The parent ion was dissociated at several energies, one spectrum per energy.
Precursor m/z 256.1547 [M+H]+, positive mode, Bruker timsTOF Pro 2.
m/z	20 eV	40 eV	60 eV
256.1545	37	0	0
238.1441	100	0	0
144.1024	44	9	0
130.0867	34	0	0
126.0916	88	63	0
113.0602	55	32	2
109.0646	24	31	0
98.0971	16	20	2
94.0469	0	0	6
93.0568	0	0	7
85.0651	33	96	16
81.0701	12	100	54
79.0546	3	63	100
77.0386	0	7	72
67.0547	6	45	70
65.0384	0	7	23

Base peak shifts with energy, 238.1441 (C13H20NO3+) first, then 79.0546 (C6H7+) at the top of the ramp.
fragments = 238.1441 C13H20NO3+, 144.1024 C7H14NO2+, 130.0867 C6H12NO2+, 126.0916 C7H12NO+, 113.0602 C6H9O2+, 109.0646 C7H9O+, 98.0971 C6H12N+, 85.0651 C5H9O+
formula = C13H21NO4
smiles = O=C(O)C(CNC(=O)C1CCCOC1)CC1CC1
